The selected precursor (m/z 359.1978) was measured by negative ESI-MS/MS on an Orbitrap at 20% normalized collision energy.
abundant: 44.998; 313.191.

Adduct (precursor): [M+HCOO]-. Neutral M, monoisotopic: 314.1994. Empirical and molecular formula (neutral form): C19H26N2O2. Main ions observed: 313.191 C19H25N2O2-. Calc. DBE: 8. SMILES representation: c1cc(NC(=O)CCC2CCCC2)ccc1CC(=O)NC1CC1.
